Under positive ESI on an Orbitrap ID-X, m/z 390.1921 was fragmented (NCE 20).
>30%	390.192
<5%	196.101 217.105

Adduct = [M+H]+
Formula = C22H23N5O2
Groups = carboxylic acid, aniline nitrogen, benzene ring, piperidine, pyrimidine
Smiles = OC(=O)c1cccc(Nc2ccnc(Nc3ccc(N4CCCCC4)cc3)n2)c1
